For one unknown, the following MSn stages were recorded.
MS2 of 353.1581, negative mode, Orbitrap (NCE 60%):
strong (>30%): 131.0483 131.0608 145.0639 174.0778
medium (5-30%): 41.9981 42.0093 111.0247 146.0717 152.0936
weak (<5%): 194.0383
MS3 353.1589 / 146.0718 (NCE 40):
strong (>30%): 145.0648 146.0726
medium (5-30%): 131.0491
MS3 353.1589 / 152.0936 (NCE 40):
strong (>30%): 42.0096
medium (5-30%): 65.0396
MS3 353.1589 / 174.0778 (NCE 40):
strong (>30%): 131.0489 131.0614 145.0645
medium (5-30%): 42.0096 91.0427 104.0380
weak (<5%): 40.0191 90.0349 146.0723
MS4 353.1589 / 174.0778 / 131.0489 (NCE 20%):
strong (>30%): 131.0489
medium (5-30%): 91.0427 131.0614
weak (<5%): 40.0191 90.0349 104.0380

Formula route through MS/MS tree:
C15H17N10O-, minus C9H7N5O gives C6H10N5-
C15H17N10O-, minus C7H9N5O gives C8H8N5-, minus CH3N2 gives C7H5N3-
{"adduct": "[M-H]-", "formula": "C15H18N10O", "smiles": "C1CC(NC(=O)Nc2cccc(-n3nnnc3C)c2)CCn2nnnc21"}
